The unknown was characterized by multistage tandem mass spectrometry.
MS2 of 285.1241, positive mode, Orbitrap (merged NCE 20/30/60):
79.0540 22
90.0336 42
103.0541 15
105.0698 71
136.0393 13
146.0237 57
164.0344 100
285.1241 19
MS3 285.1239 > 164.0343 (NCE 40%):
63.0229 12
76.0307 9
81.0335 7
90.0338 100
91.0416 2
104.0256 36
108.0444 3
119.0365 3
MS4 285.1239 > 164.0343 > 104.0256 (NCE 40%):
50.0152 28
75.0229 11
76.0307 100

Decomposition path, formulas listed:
C16H17N2O3+ -(C8H11N)-> C8H6NO3+ -(CH2NO2)-> C7H4O+
1. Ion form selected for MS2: [M+H]+
2. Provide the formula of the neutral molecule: C16H16N2O3
3. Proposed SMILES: O=C(NO)c1cccc(C(=O)NCCc2ccccc2)c1
